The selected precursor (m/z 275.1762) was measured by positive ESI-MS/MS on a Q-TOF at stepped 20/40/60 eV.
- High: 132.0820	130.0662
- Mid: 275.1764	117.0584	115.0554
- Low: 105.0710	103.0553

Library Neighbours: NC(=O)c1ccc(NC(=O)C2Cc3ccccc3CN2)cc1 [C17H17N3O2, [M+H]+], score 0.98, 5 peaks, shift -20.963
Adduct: [M+H]+
Candidate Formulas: C16H22N2O2 (+2.9 ppm), C15H27ClO2 (-3.8 ppm), C11H23ClN6 (+6.0 ppm); 9 CHNOPSFCl formulas within 10 ppm
Formula: C16H22N2O2
Fragments: 132.0820 C9H10N+; 130.0662 C9H8N+; 117.0584 C8H7N+; 115.0554 C9H7+; 105.0710 C8H9+; 103.0553 C8H7+
Smiles: O=C(NCC1CCOCC1)C1Cc2ccccc2CN1
